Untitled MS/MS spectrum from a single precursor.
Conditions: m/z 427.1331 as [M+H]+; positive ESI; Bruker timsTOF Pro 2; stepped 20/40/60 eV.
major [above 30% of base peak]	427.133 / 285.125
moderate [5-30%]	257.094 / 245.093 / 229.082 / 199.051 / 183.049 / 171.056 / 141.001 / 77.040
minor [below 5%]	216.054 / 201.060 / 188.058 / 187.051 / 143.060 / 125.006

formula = C22H22N2O5S
smiles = n1(CCCS(=O)(=O)c2ccccc2)nc(-c2ccc3c(c2)OCCCO3)ccc1=O
